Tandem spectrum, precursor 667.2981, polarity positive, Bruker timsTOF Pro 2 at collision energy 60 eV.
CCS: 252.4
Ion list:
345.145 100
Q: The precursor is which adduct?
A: [2M+Na]+
Q: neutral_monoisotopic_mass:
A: 322.1542
Q: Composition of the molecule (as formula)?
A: C17H18N6O
Q: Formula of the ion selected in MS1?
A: C34H36N12NaO2+
